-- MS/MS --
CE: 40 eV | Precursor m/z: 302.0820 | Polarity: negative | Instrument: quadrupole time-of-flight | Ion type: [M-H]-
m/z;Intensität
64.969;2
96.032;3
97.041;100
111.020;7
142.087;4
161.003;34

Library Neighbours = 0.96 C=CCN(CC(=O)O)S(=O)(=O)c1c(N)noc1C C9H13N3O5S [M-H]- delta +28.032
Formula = C11H17N3O5S
Fragments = 161.003 C4H5N2O3S-; 142.087 C7H12NO2-; 97.041 C4H5N2O-
Rdbe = 5
Smiles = C(=O)(O)C1CCC(C)(C)N1S(=O)(=O)c1c(N)noc1C
